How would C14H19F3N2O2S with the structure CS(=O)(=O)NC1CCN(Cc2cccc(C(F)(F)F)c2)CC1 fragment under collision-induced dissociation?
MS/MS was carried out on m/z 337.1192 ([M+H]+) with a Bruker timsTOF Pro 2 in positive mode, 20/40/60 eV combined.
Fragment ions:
peaks = [(109.0453, 16, "C7H6F+"), (119.0297, 2, "C8H4F+"), (139.0359, 2, "C8H5F2+"), (159.0422, 100, "C8H6F3+"), (242.1156, 39, "C13H15F3N+"), (337.1198, 59, "C14H20F3N2O2S+")]
